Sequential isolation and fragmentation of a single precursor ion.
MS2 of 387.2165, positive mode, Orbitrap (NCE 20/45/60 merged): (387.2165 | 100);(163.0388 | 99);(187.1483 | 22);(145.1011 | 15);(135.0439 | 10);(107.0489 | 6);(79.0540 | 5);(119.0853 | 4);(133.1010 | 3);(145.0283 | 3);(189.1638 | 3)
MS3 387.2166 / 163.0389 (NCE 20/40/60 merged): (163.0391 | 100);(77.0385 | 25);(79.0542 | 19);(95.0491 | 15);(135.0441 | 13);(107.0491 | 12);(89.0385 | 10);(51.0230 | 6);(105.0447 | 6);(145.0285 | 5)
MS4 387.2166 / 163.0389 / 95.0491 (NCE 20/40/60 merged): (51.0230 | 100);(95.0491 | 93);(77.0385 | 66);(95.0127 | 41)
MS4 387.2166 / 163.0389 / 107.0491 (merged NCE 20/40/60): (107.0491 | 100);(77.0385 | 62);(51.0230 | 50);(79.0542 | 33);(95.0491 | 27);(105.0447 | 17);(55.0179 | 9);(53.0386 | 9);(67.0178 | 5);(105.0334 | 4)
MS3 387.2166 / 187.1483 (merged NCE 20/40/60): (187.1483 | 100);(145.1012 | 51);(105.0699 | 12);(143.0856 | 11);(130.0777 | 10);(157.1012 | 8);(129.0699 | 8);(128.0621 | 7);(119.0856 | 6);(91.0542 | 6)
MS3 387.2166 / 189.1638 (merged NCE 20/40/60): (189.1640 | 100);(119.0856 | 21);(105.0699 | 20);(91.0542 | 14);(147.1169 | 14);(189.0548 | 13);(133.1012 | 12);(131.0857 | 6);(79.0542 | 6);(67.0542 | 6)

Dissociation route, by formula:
C23H31O5+, minus C14H24O2 gives C9H7O3+, minus C3O2 gives C6H7O+
C23H31O5+, minus C14H24O2 gives C9H7O3+, minus C2O2 gives C7H7O+
C23H31O5+, minus C9H12O5 gives C14H19+
C23H31O5+, minus C9H10O5 gives C14H21+
1. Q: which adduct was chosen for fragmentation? [M+H-H2O]+
2. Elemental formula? C23H32O6
3. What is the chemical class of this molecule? Organoheterocyclic compounds > Benzofurans
4. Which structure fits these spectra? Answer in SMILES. CC1CCC2C(C)(C)C(O)C(O)CC2(C)C12Cc1c(O)cc(CO)c(C=O)c1O2
5. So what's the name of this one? Mer NF5003B
6. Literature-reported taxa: Stachybotrys chartarum
